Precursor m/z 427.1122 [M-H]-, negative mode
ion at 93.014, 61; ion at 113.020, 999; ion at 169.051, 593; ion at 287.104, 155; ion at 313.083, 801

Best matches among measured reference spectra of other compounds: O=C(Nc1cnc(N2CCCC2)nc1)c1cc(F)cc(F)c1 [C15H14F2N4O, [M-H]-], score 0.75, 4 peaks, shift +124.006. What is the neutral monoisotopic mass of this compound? 428.1197. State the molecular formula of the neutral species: C23H14F2N6O. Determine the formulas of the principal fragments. 287.104 C16H11N6-; 113.020 C6H3F2-; 93.014 C6H2F-. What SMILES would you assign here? O=C(Nc1cccc(-c2ccc3nnc(-c4ccncc4)n3n2)c1)c1c(F)cccc1F. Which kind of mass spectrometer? Orbitrap ID-X. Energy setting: 30% (normalized).
